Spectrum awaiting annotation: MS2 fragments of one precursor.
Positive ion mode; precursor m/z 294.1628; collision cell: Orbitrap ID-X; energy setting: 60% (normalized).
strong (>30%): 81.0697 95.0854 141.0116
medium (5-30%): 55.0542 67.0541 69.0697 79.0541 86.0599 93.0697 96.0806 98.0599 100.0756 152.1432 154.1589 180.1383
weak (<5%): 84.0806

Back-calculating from [M+H]+, 294.1628 - 1.0073 yields a neutral mass of 293.1555 Da.
Tolerance 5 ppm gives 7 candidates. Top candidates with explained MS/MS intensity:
C14H25ClFNO2 -0.9 ppm, 89%
C12H21F2N3O3 +1.5 ppm, 87%
C15H23N3OS -2.3 ppm, 100%
C17H24ClNO +3.0 ppm, 87%
C16H24NO2P +3.6 ppm, 87%
Note: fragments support C15H23N3OS best. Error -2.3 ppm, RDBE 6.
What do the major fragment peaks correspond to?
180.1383 C11H18NO+, loss of C4H6N2S
154.1589 C10H20N+, loss of C5H4N2OS
141.0116 C5H5N2OS+, loss of C10H19N
100.0756 C5H10NO+, loss of C10H14N2S
96.0806 C6H10N+, loss of C9H14N2OS
95.0854 C7H11+, loss of C8H13N3OS
86.0599 C4H8NO+, loss of C11H16N2S
81.0697 C6H9+, loss of C9H15N3OS
67.0541 C5H7+, loss of C10H17N3OS
Our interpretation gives N-(4-methyl-1,3-thiazol-2-yl)-2-azaspiro[5.5]undecane-2-carboxamide (C15H23N3OS): Cc1csc(NC(=O)N2CCCC3(CCCCC3)C2)n1
